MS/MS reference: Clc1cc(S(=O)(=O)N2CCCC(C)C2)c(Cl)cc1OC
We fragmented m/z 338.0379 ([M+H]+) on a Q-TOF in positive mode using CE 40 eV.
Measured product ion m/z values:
70.065 : 10 <C4H8N+> / 84.081 : 100 <C5H10N+> / 98.097 : 98 <C6H12N+> / 111.000 : 18 <C6H4Cl+> / 112.007 : 10 / 140.974 : 5 / 146.977 : 5 <C6H5Cl2+> / 159.948 : 9 <C6H2Cl2O+> / 174.971 : 30 <C7H5Cl2O+> / 190.966 : 31 / 238.933 : 7 <C7H5Cl2O3S+>
CCS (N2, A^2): 168.7
